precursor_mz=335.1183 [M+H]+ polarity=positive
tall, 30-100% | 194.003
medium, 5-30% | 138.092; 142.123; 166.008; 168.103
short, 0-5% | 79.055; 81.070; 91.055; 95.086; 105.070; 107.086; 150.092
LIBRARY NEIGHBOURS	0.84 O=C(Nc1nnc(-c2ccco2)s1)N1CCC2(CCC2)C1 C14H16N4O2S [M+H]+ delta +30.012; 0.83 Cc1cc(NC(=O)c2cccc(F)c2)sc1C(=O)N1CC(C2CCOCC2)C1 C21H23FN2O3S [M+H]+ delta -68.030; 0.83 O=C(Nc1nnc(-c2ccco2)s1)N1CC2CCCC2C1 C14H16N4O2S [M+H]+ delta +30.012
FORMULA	C15H18N4O3S
PRECURSOR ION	C15H19N4O3S+
FRAGMENTS	194.003 C7H4N3O2S+; 166.008 C6H4N3OS+; 138.092 C8H12NO+
GROUPS	urea; pyrrolidine; furan
SMILES	O=C(Nc1nnc(-c2ccco2)s1)N1CCC2(CCOCC2)C1
INSTRUMENT	Bruker timsTOF Pro 2
COLLISION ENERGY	40 eV
CCS	181.3
